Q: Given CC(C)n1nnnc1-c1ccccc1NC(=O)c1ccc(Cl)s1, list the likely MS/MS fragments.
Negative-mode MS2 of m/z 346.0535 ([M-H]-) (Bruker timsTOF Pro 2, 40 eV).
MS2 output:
TALL, over 30%: 80.981 [C4HS-] 116.957 [C4H2ClS-] | MEDIUM, 5 to 30%: 131.049 132.057 158.036 174.104 211.020 239.016
